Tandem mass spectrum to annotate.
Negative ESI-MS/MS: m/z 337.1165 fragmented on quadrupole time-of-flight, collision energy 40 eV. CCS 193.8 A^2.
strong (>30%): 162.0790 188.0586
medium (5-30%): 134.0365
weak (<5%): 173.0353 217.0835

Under [M-H]-, neutral M equals 337.1165 + 1.0073 = 338.1238 Da.
Formula: C15H14N8O2, -0.6 ppm, RDBE 13 (one of 69 candidates at 10 ppm).
Assign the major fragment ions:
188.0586 C8H6N5O-, loss of C7H7N3O
162.0790 C7H8N5-, loss of C8H5N3O2
134.0365 C6H4N3O-, loss of C9H9N5O
Fragment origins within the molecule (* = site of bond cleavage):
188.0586 *C(=O)Nc1cc(-c2nccn2C)n[nH]1
162.0790 *Nc1cc(-c2nccn2C)n[nH]1
134.0365 *n1nc2ccccn2c1=O
Result: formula C15H14N8O2, SMILES Cn1ccnc1-c1cc(NC(=O)Cn2nc3ccccn3c2=O)[nH]n1
